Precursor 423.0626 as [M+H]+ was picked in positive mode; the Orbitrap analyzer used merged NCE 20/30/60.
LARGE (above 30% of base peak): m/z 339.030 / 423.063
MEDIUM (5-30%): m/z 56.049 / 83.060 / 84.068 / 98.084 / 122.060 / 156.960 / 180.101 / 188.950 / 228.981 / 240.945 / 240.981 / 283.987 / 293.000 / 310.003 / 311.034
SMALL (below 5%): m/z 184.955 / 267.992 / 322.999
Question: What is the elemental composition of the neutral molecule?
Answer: C18H16Cl2N4O4
Question: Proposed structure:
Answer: Cc1nonc1CN1CCN(C(=O)c2cc(=O)c3cc(Cl)cc(Cl)c3o2)CC1
